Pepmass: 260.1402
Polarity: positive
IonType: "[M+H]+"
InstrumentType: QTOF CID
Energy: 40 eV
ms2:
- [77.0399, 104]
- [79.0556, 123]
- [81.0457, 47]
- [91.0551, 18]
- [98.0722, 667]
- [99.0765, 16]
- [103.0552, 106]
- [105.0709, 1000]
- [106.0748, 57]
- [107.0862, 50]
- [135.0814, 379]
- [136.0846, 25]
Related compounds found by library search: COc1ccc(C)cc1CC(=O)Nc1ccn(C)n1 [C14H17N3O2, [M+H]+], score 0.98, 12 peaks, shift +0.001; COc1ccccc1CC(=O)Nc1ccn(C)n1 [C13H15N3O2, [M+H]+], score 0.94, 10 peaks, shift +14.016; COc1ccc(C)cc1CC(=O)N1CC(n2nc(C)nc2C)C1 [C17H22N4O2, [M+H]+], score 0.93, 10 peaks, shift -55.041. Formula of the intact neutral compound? C14H17N3O2. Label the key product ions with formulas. 135.0814 C9H11O+; 105.0709 C8H9+; 103.0552 C8H7+; 98.0722 C4H8N3+; 79.0556 C6H7+. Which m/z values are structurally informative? 77.0399 = phenyl. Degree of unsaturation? 8. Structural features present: amide, methoxy, benzene ring, pyrazole. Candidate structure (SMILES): COc1ccc(C)cc1CC(=O)Nc1cc(C)n[nH]1.
